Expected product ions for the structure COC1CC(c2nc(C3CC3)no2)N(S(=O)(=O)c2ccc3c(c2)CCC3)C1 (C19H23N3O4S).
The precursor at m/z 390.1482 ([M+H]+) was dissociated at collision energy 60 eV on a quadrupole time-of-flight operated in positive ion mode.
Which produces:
91.055 23
115.055 62
117.071 100
135.081 3
145.077 9
Collision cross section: 189.1
